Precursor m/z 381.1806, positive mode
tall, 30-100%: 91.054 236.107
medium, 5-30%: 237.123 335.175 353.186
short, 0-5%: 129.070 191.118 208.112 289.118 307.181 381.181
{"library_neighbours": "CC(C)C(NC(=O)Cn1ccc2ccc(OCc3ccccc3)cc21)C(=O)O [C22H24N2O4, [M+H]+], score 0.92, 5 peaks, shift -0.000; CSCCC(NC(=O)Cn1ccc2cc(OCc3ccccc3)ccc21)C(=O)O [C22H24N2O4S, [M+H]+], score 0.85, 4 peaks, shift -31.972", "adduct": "[M+H]+", "formula": "C22H24N2O4", "precursor_ion": "C22H25N2O4+", "fragments": "335.175 C21H23N2O2+, 236.107 C16H14NO+, 91.054 C7H7+", "smiles": "C(C(=O)NC(C(=O)O)C(C)C)n1ccc2cc(OCc3ccccc3)ccc21", "instrument": "Orbitrap ID-X", "collision_energy": "30% (normalized)"}
